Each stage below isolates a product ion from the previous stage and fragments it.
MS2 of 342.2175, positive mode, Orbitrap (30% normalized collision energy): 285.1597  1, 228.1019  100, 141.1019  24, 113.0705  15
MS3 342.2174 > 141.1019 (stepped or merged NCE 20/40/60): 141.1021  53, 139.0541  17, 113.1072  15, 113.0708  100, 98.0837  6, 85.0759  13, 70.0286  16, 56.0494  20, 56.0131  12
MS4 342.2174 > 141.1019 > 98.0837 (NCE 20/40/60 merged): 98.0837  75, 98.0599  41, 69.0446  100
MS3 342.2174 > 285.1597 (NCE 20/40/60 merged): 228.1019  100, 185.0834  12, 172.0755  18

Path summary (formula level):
C20H28N3O2+ -(C13H15NO)-> C7H13N2O+ -(C2H3O)-> C5H10N2+
C20H28N3O2+ -(C3H7N)-> C17H21N2O2+
{"adduct": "[M+H]+", "formula": "C20H27N3O2", "name": "1-[1-ETHYL-4-(4-METHOXYPHENYL)-1H-PYRROLE-2-CARBONYL]-4-METHYL-1,4-DIAZEPANE", "smiles": "CCn1cc(-c2ccc(OC)cc2)cc1C(=O)N1CCCN(C)CC1"}
